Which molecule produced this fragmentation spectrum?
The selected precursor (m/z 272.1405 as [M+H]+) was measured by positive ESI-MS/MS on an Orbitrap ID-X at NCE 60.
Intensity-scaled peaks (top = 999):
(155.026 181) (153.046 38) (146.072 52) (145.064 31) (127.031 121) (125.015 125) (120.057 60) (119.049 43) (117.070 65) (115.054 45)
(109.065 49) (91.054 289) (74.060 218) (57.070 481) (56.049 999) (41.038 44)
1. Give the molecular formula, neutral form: C14H22ClNO2
2. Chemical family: Benzenoids / Phenol ethers
3. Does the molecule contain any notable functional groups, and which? alcohol, secondary amine, benzene ring, aryl chloride
4. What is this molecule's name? Bupranolol
5. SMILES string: Cc1ccc(Cl)c(OCC(O)CNC(C)(C)C)c1
